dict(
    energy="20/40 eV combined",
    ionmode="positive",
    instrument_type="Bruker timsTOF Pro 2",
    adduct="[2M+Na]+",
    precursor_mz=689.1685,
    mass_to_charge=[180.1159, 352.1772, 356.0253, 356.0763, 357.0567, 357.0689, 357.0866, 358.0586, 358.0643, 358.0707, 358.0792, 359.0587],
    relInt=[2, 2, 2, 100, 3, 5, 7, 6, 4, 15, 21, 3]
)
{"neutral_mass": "333.0880", "formula": "C16H16ClN3O3"}
